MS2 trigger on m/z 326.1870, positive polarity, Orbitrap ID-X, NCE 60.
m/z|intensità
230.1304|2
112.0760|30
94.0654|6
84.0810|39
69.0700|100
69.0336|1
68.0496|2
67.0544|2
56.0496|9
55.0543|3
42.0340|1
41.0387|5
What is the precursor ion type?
[M+H]+
Formula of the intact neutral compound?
C19H23N3O2
In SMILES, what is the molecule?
O=C(C1CCCC1)N1CCC(c2noc(-c3ccccc3)n2)CC1
Compound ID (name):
1-CYCLOPENTANECARBONYL-4-(5-PHENYL-1,2,4-OXADIAZOL-3-YL)PIPERIDINE
